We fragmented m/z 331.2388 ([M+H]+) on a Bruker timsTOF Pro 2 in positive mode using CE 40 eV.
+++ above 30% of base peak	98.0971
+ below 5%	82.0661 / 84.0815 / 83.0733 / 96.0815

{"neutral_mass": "330.2307", "formula": "C20H30N2O2", "fragments": "98.0971 C6H12N+", "rdbe": "7", "name": "4-(2,5-dimethylphenoxy)-1-(2-ethylpyrrolidine-2-carbonyl)piperidine", "smiles": "CCC1(C(=O)N2CCC(Oc3cc(C)ccc3C)CC2)CCCN1"}
